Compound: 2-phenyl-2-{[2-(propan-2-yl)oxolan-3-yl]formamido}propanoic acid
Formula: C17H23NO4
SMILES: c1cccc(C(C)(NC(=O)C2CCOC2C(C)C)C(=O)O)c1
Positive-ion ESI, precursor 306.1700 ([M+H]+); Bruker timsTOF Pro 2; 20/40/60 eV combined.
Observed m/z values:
103.055 (100, C8H7+), 120.081 (93, C8H10N+), 149.061 (88, C9H9O2+), 166.087 (37, C9H12NO2+), 158.118 (35, C8H16NO2+), 306.170 (30, C17H24NO4+), 141.092 (27, C8H13O2+), 121.065 (14, C8H9O+), 95.086 (12, C7H11+), 113.096 (11, C7H13O+), 140.108 (10, C8H14NO+), 260.165 (10, C16H22NO2+)
